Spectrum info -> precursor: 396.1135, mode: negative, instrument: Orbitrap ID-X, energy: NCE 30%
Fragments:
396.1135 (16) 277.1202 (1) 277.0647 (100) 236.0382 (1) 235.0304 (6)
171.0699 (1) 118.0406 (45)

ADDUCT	[M-H]-
FORMULA	C19H19N5O3S
SMILES	CC(NS(=O)(=O)c1cc2c3c(c1)CC(=O)N3CCC2)c1nnc2ccccn12
